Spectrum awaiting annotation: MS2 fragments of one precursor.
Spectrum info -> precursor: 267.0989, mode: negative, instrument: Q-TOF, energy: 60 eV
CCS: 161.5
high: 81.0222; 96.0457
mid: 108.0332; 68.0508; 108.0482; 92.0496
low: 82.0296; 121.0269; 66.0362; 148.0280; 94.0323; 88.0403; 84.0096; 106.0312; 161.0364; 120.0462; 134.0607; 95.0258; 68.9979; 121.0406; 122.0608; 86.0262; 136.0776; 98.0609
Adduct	[M-H]-
Formula	C12H16N2O5
Smiles	C1COC(CC(=O)O)CN1C(=O)c1ncoc1CC
